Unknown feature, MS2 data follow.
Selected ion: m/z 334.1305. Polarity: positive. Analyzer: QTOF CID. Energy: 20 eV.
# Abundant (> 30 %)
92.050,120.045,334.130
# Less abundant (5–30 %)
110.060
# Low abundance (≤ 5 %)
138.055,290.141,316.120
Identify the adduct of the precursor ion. [M+H]+. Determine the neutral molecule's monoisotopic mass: 333.1226. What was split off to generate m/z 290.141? CO2. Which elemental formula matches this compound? C18H15N5O2. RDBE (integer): 14. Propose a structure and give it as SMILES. Cc1cccnc1-c1nc(-c2cccc(-n3c(C)c[nH]c3=O)c2)no1. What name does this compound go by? 5-methyl-1-{3-[5-(3-methylpyridin-2-yl)-1,2,4-oxadiazol-3-yl]phenyl}-2,3-dihydro-1H-imidazol-2-one.
